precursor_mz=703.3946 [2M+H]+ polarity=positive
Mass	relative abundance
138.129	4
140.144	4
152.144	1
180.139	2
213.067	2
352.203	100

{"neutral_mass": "351.1947", "formula": "C21H25N3O2", "smiles": "C12CCCCC1CCCN2C(=O)Cn1cncc(-c2ccccc2)c1=O", "instrument": "Bruker timsTOF Pro 2", "collision_energy": "stepped 20/40/60 eV", "ccs": "266.9"}
